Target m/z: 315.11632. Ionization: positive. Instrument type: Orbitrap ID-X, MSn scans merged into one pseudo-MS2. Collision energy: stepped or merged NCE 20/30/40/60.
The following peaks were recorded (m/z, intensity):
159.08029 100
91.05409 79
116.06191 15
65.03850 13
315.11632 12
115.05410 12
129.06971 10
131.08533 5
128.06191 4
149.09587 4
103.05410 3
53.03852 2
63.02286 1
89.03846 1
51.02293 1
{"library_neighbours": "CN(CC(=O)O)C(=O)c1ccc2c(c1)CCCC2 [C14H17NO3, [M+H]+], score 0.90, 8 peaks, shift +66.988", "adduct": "[M+H]+", "neutral_mass": "314.1089", "formula": "C17H18N2O2S", "fragments": "159.08029 C11H11O+; 131.08533 C10H11+; 129.06971 C10H9+; 128.06191 C10H8+; 116.06191 C9H8+; 115.05410 C9H7+; 91.05409 C7H7+", "diagnostic_ions": "91.05409 = benzyl/tropylium", "smiles": "CC(=O)c1sc(NC(=O)c2ccc3c(c2)CCCC3)nc1C"}
